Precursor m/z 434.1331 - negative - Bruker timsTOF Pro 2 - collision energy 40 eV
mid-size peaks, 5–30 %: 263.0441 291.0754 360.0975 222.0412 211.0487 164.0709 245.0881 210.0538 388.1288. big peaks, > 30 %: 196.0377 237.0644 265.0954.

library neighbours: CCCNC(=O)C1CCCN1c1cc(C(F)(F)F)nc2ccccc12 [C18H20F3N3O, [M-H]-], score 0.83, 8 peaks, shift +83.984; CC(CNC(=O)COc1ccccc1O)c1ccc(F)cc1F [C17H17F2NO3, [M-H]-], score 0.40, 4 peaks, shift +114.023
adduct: [M+HCOO]-
formula: C20H18F3N3O2
fragments: 265.0954 C14H12F3N2-; 237.0644 C12H8F3N2-; 196.0377 C10H5F3N-
groups: amide, benzene ring, pyridine, pyrrolidine, furan, trifluoromethyl
smiles: O=C(NCc1ccco1)C1CCCN1c1ccnc2cc(C(F)(F)F)ccc12
